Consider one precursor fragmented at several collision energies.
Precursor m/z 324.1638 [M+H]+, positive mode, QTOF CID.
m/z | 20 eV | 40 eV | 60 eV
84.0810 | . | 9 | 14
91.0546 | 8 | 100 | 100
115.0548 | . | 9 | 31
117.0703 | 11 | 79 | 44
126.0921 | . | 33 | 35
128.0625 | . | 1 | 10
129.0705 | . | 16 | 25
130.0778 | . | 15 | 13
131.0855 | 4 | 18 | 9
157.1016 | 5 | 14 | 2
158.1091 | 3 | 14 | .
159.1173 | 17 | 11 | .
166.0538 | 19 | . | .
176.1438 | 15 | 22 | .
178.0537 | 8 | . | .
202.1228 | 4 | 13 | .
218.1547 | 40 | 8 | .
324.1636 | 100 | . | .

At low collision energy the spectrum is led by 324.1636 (C17H26NO3S+); at high energy, 91.0546 (C7H7+) takes over.
- Which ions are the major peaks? 218.1547 C14H20NO+, 202.1228 C13H16NO+, 176.1438 C12H18N+, 166.0538 C5H12NO3S+, 159.1173 C12H15+, 158.1091 C12H14+, 157.1016 C12H13+, 131.0855 C10H11+
- Which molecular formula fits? C17H25NO3S
- SMILES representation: CC(C)S(=O)(=O)CC(=O)N1CCCCC1Cc1ccccc1
- Assigned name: 1-(2-benzylpiperidin-1-yl)-2-(propane-2-sulfonyl)ethan-1-one
